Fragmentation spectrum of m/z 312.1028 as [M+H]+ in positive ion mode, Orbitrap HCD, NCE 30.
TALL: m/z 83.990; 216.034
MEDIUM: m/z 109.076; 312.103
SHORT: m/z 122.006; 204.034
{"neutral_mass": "311.0953", "precursor_ion": "C14H14N7S+", "fragments": "216.034 C9H6N5S+; 109.076 C6H9N2+", "formula": "C14H13N7S", "rdbe": "12", "groups": "pyridine, pyrazole", "smiles": "Cc1cc(C)n(Cc2nnc3sc(-c4ccncc4)nn23)n1"}
